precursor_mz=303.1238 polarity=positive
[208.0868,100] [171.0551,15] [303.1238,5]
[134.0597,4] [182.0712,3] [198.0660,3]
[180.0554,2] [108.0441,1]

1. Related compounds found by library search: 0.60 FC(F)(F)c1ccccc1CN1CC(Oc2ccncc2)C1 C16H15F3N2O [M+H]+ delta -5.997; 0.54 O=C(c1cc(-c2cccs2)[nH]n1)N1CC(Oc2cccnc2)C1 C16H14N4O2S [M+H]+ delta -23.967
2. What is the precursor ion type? [M+H]+
3. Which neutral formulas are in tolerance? C10H15F5N4O (-0.3 ppm), C18H14N4O (-0.8 ppm), C11H20F2O7 (-3.9 ppm); 23 CHNOPSFCl formulas within 5 ppm
4. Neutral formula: C18H14N4O
5. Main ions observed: 208.0868 C13H10N3+, 182.0712 C11H8N3+, 134.0597 C8H8NO+
6. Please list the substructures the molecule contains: nitrile; benzene ring; pyridine
7. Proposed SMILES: N#Cc1cc(N2CC(Oc3ccncc3)C2)nc2ccccc12
8. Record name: 2-[3-(pyridin-4-yloxy)azetidin-1-yl]quinoline-4-carbonitrile
9. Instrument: Orbitrap ID-X
10. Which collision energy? 30% (normalized)
